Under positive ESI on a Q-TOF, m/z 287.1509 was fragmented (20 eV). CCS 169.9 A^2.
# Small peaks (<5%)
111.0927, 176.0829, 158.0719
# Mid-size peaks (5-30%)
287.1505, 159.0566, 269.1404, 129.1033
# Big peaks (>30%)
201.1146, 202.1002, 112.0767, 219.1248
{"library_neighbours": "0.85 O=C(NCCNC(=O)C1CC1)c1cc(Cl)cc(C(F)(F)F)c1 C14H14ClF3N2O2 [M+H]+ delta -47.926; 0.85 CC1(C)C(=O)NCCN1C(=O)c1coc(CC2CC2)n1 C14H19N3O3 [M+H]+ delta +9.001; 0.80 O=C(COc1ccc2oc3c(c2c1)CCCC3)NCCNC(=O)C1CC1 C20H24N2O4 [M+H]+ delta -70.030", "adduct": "[M+H]+", "neutral_mass": "286.1430", "formula": "C15H18N4O2", "fragments": "202.1002 C11H12N3O+; 201.1146 C11H13N4+; 112.0767 C6H10NO+", "smiles": "Cc1ccc2[nH]nc(C(=O)NCCNC(=O)C3CC3)c2c1"}
